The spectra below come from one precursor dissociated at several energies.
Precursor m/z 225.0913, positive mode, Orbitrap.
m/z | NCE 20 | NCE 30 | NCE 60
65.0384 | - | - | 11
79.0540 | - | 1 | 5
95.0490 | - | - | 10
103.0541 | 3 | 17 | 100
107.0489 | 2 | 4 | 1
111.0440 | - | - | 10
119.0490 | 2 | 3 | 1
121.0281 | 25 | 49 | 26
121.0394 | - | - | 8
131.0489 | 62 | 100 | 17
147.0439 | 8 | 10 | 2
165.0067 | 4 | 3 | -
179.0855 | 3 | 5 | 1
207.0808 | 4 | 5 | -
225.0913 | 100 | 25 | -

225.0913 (C15H13O2+) rules the low-energy spectrum, and 103.0541 (C8H7+) rules the high-energy one.
Q: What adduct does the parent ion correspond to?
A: [M+H]+
Q: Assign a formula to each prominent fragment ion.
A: 131.0489 C9H7O+, 121.0281 C7H5O2+, 103.0541 C8H7+, 95.0490 C6H7O+, 65.0384 C5H5+
Q: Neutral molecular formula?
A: C15H12O2
Q: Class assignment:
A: Chalcones and dihydrochalcones
Q: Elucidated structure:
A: O=C(C=Cc1ccccc1)c1ccc(O)cc1
Q: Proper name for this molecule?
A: 4'-Hydroxychalcone
